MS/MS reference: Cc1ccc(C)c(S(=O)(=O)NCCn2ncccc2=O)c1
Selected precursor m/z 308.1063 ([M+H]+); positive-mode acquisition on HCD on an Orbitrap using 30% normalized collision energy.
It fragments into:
ABUNDANT (30-100%): 123.0551 | LESS ABUNDANT (5-30%): 122.0710,153.0367 | LOW ABUNDANCE (0-5%): 105.0696,125.0417,133.0758,137.0583,308.1042
